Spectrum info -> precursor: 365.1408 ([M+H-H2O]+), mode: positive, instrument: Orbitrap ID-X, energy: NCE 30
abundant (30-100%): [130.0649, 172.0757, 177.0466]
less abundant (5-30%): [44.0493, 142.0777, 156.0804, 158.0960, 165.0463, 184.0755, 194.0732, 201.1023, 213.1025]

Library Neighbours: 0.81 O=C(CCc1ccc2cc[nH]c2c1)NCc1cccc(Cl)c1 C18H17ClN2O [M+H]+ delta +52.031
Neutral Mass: 382.1448
Candidate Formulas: C12H21ClF2N8O2 (-0.8 ppm), C10H17F3N10O3 (+1.0 ppm), C22H23ClN2O2 (-1.9 ppm), C10H25F3N6O2S2 (+2.2 ppm); 57 CHNOPSFCl formulas within 5 ppm
Formula: C22H23ClN2O2
Fragments: 201.1023 C12H13N2O+; 177.0466 C11H10Cl+; 172.0757 C11H10NO+; 156.0804 C11H10N+; 130.0649 C9H8N+
Smiles: O=C(CCc1c[nH]c2ccccc12)N1CCC(O)(c2ccc(Cl)cc2)CC1
